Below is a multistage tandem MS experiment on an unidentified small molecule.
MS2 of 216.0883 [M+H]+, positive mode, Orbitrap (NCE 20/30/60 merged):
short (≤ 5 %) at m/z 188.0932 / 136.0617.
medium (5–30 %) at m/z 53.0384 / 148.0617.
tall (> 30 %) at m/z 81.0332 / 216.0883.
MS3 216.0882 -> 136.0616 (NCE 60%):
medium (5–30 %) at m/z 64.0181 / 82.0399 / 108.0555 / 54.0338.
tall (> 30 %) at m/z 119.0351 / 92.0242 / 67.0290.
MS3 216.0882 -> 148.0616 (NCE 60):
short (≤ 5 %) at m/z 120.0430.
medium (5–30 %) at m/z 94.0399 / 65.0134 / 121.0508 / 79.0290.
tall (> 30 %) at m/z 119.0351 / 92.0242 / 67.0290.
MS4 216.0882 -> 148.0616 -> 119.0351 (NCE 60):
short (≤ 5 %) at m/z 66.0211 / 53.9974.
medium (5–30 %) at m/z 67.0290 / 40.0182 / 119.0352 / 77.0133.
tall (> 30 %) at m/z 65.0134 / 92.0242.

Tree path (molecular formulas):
C10H10N5O+ -(C5H4O)-> C5H6N5+
C10H10N5O+ -(C4H4O)-> C6H6N5+ -(CH3N)-> C5H3N4+
formula: C10H9N5O
class: Organoheterocyclic compounds > Imidazopyrimidines > Purines and purine derivatives
np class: Alkaloids / Pseudoalkaloids
smiles: c1coc(CNc2ncnc3nc[nH]c23)c1
name: kinetin
